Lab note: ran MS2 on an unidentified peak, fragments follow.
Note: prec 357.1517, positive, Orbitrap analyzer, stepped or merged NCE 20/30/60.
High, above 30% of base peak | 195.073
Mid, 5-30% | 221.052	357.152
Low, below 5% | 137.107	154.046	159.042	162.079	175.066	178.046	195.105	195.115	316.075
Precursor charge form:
[M+H]+
Anyone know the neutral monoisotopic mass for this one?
356.1449
Which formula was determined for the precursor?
C19H19F2N4O+
What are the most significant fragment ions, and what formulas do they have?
221.052 C11H7F2N2O+; 195.073 C10H9F2N2+
Calculated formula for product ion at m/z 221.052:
C11H7F2N2O+
Identify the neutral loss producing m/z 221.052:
C8H12N2
Formula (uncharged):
C19H18F2N4O
RDB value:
12
Which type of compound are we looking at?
Quinolines and derivatives / Haloquinolines
Substructure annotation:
aniline nitrogen, urea, benzene ring, pyridine, aryl fluoride
Compound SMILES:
Cc1cc(NC(=O)Nc2ccc(N(C)C)cc2)c2cc(F)cc(F)c2n1
